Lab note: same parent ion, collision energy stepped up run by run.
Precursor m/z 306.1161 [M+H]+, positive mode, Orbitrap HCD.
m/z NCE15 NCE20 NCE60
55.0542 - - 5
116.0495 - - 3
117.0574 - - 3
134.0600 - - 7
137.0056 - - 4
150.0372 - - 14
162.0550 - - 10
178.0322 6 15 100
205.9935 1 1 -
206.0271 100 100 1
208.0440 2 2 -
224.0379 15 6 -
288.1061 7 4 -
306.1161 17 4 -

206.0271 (C10H8NO2S+) dominates at low energy and 178.0322 (C9H8NOS+) at high energy.
1. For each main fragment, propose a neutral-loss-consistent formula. 224.0379 C10H10NO3S+, 206.0271 C10H8NO2S+, 178.0322 C9H8NOS+
2. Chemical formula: C16H19NO3S
3. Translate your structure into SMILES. Cn1c(=O)c([S+]([O-])C2CCCCC2)c(O)c2ccccc21
